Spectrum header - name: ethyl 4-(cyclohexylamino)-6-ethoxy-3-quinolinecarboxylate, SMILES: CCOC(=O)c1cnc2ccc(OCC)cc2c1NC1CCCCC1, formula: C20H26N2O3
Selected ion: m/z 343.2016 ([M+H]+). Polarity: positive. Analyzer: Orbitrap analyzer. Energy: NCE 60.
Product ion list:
55.0541	5
144.0442	3
172.0756	11
187.0501	18
205.0607	10
215.0814	100
233.0920	40
